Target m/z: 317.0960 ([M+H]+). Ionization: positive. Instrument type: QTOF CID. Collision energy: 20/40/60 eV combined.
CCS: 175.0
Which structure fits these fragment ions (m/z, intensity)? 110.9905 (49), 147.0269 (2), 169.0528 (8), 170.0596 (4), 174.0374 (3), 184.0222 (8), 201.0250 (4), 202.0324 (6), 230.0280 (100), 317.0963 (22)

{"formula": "C16H16N2O3S", "smiles": "O=C(Nc1cccc(C(=O)N2CCOCC2)c1)c1cccs1"}
